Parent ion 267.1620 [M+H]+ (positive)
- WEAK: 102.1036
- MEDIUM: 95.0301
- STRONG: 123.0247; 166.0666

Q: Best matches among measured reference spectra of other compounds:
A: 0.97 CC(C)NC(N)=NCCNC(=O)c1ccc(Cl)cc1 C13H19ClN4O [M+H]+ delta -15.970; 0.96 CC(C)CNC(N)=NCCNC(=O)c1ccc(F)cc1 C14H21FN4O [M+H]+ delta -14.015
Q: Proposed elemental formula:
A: C13H19FN4O
Q: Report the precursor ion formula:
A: C13H20FN4O+
Q: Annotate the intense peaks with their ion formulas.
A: 166.0666 C9H9FNO+, 123.0247 C7H4FO+, 95.0301 C6H4F+
Q: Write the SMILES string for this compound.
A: CC(C)NC(N)=NCCNC(=O)c1ccc(F)cc1
Q: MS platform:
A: Bruker timsTOF Pro 2
Q: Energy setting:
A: 40 eV
Q: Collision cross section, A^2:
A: 166.1
